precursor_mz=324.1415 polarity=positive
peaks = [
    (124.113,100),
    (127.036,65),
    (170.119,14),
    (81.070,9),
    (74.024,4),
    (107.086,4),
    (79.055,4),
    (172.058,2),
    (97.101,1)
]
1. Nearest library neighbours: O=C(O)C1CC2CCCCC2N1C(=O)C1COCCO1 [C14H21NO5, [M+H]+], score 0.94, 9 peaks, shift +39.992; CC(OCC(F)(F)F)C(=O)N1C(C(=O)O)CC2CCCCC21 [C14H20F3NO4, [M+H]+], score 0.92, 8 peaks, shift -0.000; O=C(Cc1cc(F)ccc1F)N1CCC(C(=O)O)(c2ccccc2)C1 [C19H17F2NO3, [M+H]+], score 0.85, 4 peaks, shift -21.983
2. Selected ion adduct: [M+H]+
3. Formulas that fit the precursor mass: C9H21ClF3N5O2 (+2.0 ppm), C17H19F2NO3 (+2.9 ppm), C10H16F3N7O2 (+7.6 ppm), C16H21NO6 (-8.2 ppm); 37 CHNOPSFCl formulas within 10 ppm
4. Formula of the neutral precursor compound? C17H19F2NO3
5. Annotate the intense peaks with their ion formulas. 170.119 C9H16NO2+, 127.036 C7H5F2+, 124.113 C8H14N+, 81.070 C6H9+, 74.024 C2H4NO2+
6. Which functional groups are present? carboxylic acid; amide; benzene ring; pyrrolidine; aryl fluoride
7. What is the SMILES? O=C(O)C1CC2CCCCC2N1C(=O)Cc1cccc(F)c1F
8. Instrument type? Bruker timsTOF Pro 2
9. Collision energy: 40 eV
10. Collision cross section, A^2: 170.8
